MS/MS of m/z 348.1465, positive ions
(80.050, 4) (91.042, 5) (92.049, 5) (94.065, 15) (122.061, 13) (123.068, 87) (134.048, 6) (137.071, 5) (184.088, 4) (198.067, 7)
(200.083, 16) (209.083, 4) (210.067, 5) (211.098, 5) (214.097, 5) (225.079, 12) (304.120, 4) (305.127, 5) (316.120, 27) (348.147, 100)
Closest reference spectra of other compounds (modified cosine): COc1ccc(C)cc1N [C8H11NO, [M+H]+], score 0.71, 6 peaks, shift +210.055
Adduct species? [M+H]+
Which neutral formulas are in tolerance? C19H17N5O2 (+2.9 ppm), C12H22FN7S2 (+8.7 ppm), C12H22N5O5P (+9.7 ppm); 63 CHNOPSFCl formulas within 10 ppm
What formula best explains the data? C19H17N5O2
Assign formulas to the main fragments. 316.120 C18H14N5O+, 225.079 C12H9N4O+, 211.098 C12H11N4+, 210.067 C12H8N3O+, 123.068 C5H7N4+, 122.061 C7H8NO+, 94.065 C6H8N+, 92.049 C6H6N+
Give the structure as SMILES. COc1cc(Cn2cnc3c(cnn3-c3ccccc3C)c2=O)ccn1
Proposed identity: 5-[(2-methoxypyridin-4-yl)methyl]-1-(2-methylphenyl)-1H,4H,5H-pyrazolo[3,4-d]pyrimidin-4-one
Instrument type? Bruker timsTOF Pro 2
Collision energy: 40 eV
Collision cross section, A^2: 189.7
